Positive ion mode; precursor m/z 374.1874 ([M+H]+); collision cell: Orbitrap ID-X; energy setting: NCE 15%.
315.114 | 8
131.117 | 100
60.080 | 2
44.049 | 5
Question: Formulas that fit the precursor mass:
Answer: C20H24FN3O3 (-0.1 ppm), C16H23N9S (+1.1 ppm), C12H28FN5O5S (+1.6 ppm), C13H21F2N9O2 (+4.0 ppm); 34 CHNOPSFCl formulas within 5 ppm
Question: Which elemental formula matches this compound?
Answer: C20H24FN3O3
Question: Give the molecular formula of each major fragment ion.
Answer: 315.114 C17H16FN2O3+; 131.117 C6H15N2O+; 44.049 C2H6N+
Question: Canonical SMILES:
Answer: CCCNC(=O)C(C)NC(=O)NCc1cccc(Oc2ccccc2F)c1
